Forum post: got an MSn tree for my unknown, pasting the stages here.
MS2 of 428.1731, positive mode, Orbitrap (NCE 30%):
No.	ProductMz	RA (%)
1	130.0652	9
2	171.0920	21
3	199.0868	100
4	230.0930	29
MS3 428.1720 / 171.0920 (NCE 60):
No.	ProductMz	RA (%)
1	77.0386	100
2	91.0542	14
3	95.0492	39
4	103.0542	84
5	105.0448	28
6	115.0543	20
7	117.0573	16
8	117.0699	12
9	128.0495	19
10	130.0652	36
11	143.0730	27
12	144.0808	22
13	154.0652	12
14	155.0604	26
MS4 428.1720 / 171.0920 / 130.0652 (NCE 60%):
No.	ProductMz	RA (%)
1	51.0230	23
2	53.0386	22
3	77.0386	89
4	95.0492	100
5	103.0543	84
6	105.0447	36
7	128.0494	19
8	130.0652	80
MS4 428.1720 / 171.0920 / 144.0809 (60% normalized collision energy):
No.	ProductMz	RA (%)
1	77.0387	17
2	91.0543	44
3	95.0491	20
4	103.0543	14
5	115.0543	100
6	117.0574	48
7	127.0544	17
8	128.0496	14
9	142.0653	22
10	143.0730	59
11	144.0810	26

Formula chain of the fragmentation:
C24H22N5O3+, minus C13H11N3O3 gives C11H11N2+, minus C2H3N gives C9H8N+
C24H22N5O3+, minus C13H11N3O3 gives C11H11N2+, minus CHN gives C10H10N+
Question: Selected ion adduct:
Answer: [M+H-H2O]+
Question: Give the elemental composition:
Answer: C24H23N5O4
Question: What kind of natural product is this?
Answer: Alkaloids / Anthranilic acid alkaloids / Quinazoline alkaloids
Question: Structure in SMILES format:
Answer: CC1NC2N(C1=O)c1ccccc1C2(O)CC1C(=O)NC(C)c2nc3ccccc3c(=O)n21
Question: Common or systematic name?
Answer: Fumiquinazoline a
